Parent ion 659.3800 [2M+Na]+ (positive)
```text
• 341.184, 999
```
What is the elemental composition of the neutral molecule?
C18H26N2O3
The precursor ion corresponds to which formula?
C36H52N4NaO6+
Fragment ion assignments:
341.184 C18H26N2NaO3+
Instrument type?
Bruker timsTOF Pro 2
Energy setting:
40 eV
CCS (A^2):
245.8
